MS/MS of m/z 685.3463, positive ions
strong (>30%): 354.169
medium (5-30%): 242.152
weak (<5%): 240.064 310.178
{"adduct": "[2M+Na]+", "formula": "C19H25NO4", "fragments": "354.169 C19H25NNaO4+, 242.152 C14H21NNaO+", "smiles": "CC1CCCC(OCc2cccc(NC(=O)C3(C(=O)O)CC3)c2)C1", "instrument": "Bruker timsTOF Pro 2", "collision_energy": "40 eV", "ccs": "249.3"}
